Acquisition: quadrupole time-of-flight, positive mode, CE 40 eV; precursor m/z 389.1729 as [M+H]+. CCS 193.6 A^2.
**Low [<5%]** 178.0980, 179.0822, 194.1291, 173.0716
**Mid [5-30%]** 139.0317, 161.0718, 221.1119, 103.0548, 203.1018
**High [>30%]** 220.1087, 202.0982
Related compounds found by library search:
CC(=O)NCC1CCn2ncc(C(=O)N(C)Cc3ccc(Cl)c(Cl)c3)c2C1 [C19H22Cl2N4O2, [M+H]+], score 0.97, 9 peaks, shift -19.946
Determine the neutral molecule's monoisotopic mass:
388.1666
Elemental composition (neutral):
C20H25ClN4O2
Product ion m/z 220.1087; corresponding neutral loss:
C9H12ClN
What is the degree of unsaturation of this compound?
10
Identify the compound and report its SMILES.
CC(=O)NCC1CCn2ncc(C(=O)N(C)C(C)c3cccc(Cl)c3)c2C1
